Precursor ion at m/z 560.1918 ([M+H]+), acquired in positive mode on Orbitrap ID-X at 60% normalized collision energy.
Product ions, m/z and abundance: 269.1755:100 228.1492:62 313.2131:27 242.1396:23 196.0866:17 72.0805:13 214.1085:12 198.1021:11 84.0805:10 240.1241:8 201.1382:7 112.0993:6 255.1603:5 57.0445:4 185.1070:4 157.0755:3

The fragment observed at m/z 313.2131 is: C17H25N6+. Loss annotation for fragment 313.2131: C9H7Cl2NO3. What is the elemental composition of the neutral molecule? C26H31Cl2N7O3. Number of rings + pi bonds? 14. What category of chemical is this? Organoheterocyclic compounds > Diazinanes > Piperazines. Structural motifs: methoxy; tertiary amine; aniline nitrogen; urea; benzene ring; piperazine; pyrimidine. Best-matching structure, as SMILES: c1c(OC)c(Cl)c(NC(=O)N(C)c2cc(Nc3ccc(N4CCN(CC)CC4)cc3)ncn2)c(Cl)c1OC. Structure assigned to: Infigratinib.
